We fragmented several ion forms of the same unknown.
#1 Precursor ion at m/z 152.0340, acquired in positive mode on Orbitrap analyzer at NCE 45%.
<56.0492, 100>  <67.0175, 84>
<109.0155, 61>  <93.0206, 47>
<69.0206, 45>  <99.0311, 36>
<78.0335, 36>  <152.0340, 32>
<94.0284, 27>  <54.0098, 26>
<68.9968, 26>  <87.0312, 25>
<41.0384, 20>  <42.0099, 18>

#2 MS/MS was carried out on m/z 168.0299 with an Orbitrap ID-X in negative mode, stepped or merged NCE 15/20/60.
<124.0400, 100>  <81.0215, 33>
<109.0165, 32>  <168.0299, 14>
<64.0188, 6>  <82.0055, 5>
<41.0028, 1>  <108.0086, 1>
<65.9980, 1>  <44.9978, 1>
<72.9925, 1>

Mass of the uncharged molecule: 169.0373 from 152.0340 as [M+H-H2O]+; 169.0372 from 168.0299 as [M-H]-.
Question: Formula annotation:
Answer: C7H7NO4
Question: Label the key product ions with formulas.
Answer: from the [M-H]- precursor, 124.0400 C6H6NO2-, 109.0165 C5H3NO2-, 81.0215 C4H3NO-, 64.0188 C4H2N-
Question: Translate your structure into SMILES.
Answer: C(=O)(O)c1c(OC)cc[nH]c1=O
